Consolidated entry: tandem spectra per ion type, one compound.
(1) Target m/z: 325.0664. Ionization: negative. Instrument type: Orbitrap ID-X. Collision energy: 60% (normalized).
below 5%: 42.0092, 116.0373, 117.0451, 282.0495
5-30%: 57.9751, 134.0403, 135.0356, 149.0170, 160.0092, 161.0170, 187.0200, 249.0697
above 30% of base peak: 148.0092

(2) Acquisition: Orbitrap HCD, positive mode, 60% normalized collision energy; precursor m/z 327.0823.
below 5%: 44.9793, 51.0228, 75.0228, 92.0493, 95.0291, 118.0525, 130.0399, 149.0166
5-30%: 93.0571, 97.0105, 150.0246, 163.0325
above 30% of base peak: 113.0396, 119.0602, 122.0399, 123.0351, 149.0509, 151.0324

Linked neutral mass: 326.0737 from 325.0664 as [M-H]-; 326.0750 from 327.0823 as [M+H]+
formula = C15H11FN6S
fragments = from the [M+H]+ precursor, 163.0325 C8H7N2S+, 151.0324 C7H7N2S+, 149.0166 C7H5N2S+, 119.0602 C7H7N2+, 75.0228 C6H3+
smiles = Fc1ccc(-n2nnnc2CSc2nc3ccccc3[nH]2)cc1
